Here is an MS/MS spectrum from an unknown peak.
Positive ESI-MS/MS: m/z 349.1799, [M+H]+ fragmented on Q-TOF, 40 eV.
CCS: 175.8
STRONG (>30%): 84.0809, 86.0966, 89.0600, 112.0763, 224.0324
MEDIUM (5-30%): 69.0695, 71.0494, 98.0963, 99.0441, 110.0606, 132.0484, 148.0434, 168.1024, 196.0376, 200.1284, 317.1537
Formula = C15H28N2O5S
Smiles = COCC(C)(O)C(=O)N1CCC(S(=O)(=O)N2CCCCC2)CC1
